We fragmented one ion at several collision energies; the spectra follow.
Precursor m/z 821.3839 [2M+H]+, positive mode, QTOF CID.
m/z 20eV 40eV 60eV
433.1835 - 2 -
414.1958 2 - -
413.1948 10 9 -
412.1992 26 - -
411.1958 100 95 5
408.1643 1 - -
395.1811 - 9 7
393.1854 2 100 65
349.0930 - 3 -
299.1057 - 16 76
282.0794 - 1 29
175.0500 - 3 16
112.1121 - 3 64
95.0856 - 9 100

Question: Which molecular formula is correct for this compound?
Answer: C20H30N2O5S
Question: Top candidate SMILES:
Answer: CC1(CO)CCCC1NC(=O)CCc1ccc(S(=O)(=O)N2CCOCC2)cc1
